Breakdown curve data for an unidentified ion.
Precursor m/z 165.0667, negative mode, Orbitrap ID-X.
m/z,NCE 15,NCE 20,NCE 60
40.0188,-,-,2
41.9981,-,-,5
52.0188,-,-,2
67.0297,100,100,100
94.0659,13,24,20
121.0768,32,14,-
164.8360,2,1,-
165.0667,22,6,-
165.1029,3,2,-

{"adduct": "[M-H]-", "formula": "C8H10N2O2", "smiles": "O=C(O)c1ccnn1CC1CC1"}
